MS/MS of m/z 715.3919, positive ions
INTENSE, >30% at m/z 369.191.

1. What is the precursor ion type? [2M+Na]+
2. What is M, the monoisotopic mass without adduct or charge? 346.2005
3. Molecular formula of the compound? C18H26N4O3
4. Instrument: Bruker timsTOF Pro 2
5. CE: 60 eV
6. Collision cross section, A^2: 265.1
